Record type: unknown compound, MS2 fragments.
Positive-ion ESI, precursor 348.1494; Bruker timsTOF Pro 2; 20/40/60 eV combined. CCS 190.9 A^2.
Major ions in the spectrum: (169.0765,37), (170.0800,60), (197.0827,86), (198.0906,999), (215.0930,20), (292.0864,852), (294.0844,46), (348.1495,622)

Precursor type [M+H]+; M(neutral) = 348.1494 - 1.0073 = 347.1421 Da.
Mass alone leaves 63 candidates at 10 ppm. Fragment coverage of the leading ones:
C14H15F2N9 +0.8 ppm, 95%
C11H24F3N5S2 -1.1 ppm, 96%
C16H21N5O2S +1.5 ppm, 98%
C14H26N3O3PS -3.2 ppm, 96%
Tied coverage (C16H21N5O2S / C11H24F3N5S2). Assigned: C16H21N5O2S | +1.5 ppm | RDBE 9
Formulas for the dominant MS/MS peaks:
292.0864 C12H14N5O2S+, loss of butene (C4H8)
197.0827 C11H9N4+, loss of C5H13NO2S
Candidate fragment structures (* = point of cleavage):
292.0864 *n1cc(-c2nc3cc(S(=O)(=O)NC)ccc3n2C)cn1
197.0827 *c1ccc2c(c1)nc(-c1cnn(*)c1)n2C
The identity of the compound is CNS(=O)(=O)c1ccc2c(c1)nc(-c1cnn(C(C)(C)C)c1)n2C, formula C16H21N5O2S.
